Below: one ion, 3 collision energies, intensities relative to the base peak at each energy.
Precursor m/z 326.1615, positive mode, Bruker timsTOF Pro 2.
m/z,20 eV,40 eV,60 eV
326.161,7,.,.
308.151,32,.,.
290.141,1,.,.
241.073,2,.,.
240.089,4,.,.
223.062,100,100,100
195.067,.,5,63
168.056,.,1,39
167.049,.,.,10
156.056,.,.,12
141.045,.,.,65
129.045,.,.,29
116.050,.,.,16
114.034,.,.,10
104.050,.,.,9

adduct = [M+H]+
fragments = 308.151 C17H18N5O+; 223.062 C12H7N4O+; 195.067 C11H7N4+
formula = C17H19N5O2
smiles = CCC(C)(O)CNC(=O)c1cnn2c(-c3cccnc3)ccnc12
